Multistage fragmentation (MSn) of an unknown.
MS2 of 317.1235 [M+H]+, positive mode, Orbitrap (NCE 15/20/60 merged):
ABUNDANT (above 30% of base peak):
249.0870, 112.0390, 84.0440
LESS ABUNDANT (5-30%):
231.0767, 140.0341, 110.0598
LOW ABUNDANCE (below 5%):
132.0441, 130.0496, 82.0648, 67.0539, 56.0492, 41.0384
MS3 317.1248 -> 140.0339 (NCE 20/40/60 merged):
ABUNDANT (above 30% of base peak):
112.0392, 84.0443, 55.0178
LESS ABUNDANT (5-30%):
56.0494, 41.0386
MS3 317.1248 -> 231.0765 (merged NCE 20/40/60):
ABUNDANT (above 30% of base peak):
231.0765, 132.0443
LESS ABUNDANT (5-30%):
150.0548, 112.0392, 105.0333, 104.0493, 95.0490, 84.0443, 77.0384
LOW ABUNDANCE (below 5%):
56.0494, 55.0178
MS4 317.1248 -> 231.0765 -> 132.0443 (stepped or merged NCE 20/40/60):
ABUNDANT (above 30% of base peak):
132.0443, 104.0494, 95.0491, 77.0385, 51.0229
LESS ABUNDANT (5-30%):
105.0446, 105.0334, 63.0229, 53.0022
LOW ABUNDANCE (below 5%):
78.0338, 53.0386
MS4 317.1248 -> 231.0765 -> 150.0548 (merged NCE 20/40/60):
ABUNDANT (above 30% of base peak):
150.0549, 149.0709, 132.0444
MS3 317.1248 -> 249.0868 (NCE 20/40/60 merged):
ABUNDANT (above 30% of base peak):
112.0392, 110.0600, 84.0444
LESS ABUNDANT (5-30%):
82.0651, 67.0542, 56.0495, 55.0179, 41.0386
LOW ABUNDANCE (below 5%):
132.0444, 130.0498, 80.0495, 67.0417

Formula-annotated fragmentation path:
C15H17N4O4+ -(C9H11N3O)-> C6H6NO3+
C15H17N4O4+ -(C3H6N2O)-> C12H11N2O3+ -(C4H5NO2)-> C8H6NO+
C15H17N4O4+ -(C3H6N2O)-> C12H11N2O3+ -(C4H3NO)-> C8H8NO2+
C15H17N4O4+ -(C3H4N2)-> C12H13N2O4+
FORMULA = C15H16N4O4
SMILES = O=C(CN1C(=O)CCC1=O)NCC(c1ccco1)n1cccn1
